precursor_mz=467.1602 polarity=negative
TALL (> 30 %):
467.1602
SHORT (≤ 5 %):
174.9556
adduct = [M-H]-
candidate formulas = C19H30ClFN2O8 (0.0 ppm), C23H25ClN6O3 (-0.4 ppm), C13H25F5N8O3S (-3.4 ppm); 157 CHNOPSFCl formulas within 5 ppm
formula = C23H25ClN6O3
instrument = Orbitrap ID-X
collision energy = 20% (normalized)
